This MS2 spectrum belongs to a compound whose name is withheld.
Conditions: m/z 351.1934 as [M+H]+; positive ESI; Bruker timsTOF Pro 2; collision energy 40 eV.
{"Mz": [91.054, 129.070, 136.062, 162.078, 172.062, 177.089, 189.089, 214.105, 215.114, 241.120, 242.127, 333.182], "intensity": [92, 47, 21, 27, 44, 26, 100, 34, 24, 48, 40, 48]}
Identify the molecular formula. C19H22N6O
Compound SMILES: Nc1c(N2CCCC(CO)(c3ccccc3)C2)ncnc1-n1cccn1
